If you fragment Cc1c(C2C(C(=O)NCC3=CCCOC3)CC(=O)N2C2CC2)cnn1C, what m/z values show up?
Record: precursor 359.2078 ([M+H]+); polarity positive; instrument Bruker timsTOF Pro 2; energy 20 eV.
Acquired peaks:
246.124(100)(C13H16N3O2+)  302.149(48)(C16H20N3O3+)  263.140(46)(C14H19N2O3+)  220.145(31)(C12H18N3O+)
124.076(19)(C7H10NO+)  359.208(11)(C19H27N4O3+)  163.087(9)(C9H11N2O+)  135.092(8)(C8H11N2+)
206.092(7)(C10H12N3O2+)  218.129(6)(C12H16N3O+)  96.081(5)(C6H10N+)  164.119(5)(C9H14N3+)
CCS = 185.8
